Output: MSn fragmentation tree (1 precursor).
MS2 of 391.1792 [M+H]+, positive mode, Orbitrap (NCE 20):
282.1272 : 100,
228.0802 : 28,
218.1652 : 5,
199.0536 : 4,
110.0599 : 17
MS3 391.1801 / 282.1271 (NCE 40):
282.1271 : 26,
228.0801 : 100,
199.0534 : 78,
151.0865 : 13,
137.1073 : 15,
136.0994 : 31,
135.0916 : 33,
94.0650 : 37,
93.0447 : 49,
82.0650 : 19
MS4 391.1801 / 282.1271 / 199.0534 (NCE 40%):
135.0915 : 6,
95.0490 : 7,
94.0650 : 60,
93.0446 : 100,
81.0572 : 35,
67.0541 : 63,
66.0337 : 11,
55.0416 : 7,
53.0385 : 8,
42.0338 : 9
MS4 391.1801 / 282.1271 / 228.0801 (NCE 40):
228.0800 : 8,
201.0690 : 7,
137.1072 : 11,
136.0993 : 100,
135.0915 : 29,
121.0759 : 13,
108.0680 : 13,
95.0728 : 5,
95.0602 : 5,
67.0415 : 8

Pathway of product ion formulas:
C19H27N4O3S+, minus C6H7NO gives C13H20N3O2S+, minus C5H9N gives C8H11N2O2S+
C19H27N4O3S+, minus C6H7NO gives C13H20N3O2S+, minus C4H6 gives C9H14N3O2S+
What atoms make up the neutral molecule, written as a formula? C19H26N4O3S. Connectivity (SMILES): Cc1cccnc1OC1CCN(S(=O)(=O)c2c3c(nn2C)CCCC3)CC1.
